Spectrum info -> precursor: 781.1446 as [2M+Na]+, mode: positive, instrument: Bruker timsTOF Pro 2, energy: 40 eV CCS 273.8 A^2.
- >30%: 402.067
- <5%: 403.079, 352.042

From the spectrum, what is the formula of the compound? C15H17N5O3S2. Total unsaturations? 10.
